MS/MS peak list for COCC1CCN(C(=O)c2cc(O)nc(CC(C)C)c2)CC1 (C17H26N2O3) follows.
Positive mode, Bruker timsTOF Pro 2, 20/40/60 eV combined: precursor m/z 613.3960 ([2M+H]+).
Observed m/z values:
# m/z	Rel. Int.
307.2020	100
178.0868	13
CCS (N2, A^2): 264.1
